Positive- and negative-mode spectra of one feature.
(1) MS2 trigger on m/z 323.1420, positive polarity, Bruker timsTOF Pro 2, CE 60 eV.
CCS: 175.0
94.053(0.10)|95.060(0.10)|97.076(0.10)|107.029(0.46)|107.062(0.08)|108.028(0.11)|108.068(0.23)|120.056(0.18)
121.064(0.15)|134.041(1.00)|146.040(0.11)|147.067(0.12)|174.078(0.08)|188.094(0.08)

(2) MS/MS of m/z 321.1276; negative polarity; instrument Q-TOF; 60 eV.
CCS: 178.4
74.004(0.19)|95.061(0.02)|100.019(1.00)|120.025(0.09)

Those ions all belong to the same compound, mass 322.1347 from 323.1420 as [M+H]+, 322.1349 from 321.1276 as [M-H]-.
- Neutral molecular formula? C17H15FN6
- Top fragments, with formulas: from the [M+H]+ precursor, 188.094 C9H10N5+, 134.041 C8H5FN+, 107.029 C7H4F+, 97.076 C5H9N2+, 95.060 C5H7N2+
- Tentative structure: Cc1cc(C)n(-c2cncc(NCc3ccc(C#N)cc3F)n2)n1
